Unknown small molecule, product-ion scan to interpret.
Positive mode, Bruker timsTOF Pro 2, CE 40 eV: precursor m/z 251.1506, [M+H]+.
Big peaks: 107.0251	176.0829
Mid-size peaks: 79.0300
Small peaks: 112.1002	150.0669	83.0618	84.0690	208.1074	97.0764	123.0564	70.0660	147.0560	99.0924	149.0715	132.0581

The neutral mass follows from [M+H]+ as 251.1506 - 1.0073 = 250.1433 Da.
Considering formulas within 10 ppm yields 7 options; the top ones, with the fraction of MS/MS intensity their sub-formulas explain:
C12H18N4O2 +1.4 ppm, 100%
C9H19FN4O3 -3.2 ppm, 99%
C10H23N2O3P -5.2 ppm, 98%
Tie-break: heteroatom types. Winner C12H18N4O2 (+1.4 ppm, RDBE 6); runner-up C9H19FN4O3 needs more element kinds.
Fragments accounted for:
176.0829 C9H10N3O+, loss of C3H9NO
150.0669 C7H8N3O+, loss of C5H11NO
112.1002 C6H12N2+, loss of C6H7N2O2
107.0251 C5H3N2O+, loss of C7H16N2O
79.0300 C4H3N2+, loss of C8H16N2O2
Substructures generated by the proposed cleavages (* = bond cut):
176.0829 *CCN(CC*)C(=O)c1cncnc1
112.1002 *CCN1CCN(*)CC1
107.0251 *C(=O)c1cncnc1
79.0300 *c1cncnc1
What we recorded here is 5-[4-(2-methoxyethyl)piperazine-1-carbonyl]pyrimidine, with formula C12H18N4O2 and SMILES COCCN1CCN(C(=O)c2cncnc2)CC1.
